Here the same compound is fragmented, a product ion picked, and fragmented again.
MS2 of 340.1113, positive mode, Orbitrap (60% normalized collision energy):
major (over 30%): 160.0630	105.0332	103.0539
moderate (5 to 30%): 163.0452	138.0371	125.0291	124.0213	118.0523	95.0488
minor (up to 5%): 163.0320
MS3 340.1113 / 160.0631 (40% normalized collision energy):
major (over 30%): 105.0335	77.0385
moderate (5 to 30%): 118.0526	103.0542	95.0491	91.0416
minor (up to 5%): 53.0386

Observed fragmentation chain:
C18H18N3O2S+, minus C9H10NOS gives C9H8N2O+
Ion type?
[M+H]+
Which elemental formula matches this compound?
C18H17N3O2S
Please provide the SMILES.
c1ccccc1-c1nnc(CSc2ccc(NC(=O)CC)cc2)o1
Can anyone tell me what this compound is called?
N-(4-{[(5-PHENYL-1,3,4-OXADIAZOL-2-YL)METHYL]SULFANYL}PHENYL)PROPANAMIDE
